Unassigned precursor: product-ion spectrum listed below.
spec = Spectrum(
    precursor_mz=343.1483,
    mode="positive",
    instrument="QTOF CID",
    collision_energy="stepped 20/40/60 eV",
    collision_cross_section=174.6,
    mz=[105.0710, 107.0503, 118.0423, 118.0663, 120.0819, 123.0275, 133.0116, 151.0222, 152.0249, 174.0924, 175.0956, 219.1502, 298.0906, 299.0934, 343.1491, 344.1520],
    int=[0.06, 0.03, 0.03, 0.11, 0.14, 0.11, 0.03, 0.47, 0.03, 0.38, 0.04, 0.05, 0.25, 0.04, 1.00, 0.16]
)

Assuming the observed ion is [M+H]+, M is 343.1483 - 1.0073 = 342.1410 Da.
Neutral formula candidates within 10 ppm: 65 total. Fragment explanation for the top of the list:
C19H22N2O2S +2.4 ppm, 86%
C11H18N8O5 +2.9 ppm, 88%
C14H23ClN6S +4.9 ppm, 86%
The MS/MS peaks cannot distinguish C19H22N2O2S from C11H18N8O5. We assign C19H22N2O2S (+2.4 ppm error, RDBE 10).
What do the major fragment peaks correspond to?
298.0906 C17H16NO2S+, loss of dimethylamine or ethylamine (C2H7N)
219.1502 C13H19N2O+, loss of C6H4OS
174.0924 C11H12NO+, loss of C8H11NOS
151.0222 C8H7OS+, loss of C11H16N2O
123.0275 C7H7S+, loss of C12H16N2O2
120.0819 C8H10N+, loss of C11H13NO2S
118.0663 C8H8N+, loss of C11H15NO2S
107.0503 C7H7O+, loss of C12H16N2OS
105.0710 C8H9+, loss of C11H14N2O2S
Which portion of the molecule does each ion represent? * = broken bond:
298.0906 *Cc1ccccc1CNC(=O)C1CSc2ccccc2O1
219.1502 *CC(*)C(=O)NCc1ccccc1CN(C)C
151.0222 *C1CSc2ccccc2O1
123.0275 *CSc1ccccc1*
ID: CN(C)Cc1ccccc1CNC(=O)C1CSc2ccccc2O1  FORMULA: C19H22N2O2S
